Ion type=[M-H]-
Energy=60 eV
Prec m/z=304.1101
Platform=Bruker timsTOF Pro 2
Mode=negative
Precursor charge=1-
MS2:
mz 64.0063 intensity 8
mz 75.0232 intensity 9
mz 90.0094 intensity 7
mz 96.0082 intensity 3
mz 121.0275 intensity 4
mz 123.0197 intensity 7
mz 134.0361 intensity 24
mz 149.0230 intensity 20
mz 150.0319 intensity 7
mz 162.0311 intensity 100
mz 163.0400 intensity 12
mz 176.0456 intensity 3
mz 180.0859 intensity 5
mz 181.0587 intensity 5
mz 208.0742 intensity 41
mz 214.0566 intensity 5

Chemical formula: C15H16FN3O3. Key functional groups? lactam, alcohol, urea, benzene ring, aryl fluoride. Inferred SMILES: O=C1NC2=C(C(=O)N(CCCO)C2)C(c2cccc(F)c2)N1.
